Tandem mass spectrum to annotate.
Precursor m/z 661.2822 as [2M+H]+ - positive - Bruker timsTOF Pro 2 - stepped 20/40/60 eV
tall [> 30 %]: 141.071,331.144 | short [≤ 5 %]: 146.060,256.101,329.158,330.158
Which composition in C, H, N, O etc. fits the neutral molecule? C21H18N2O2. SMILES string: O=C1CC(C(=O)NCc2ccc3ccccc3c2)c2ccccc2N1.
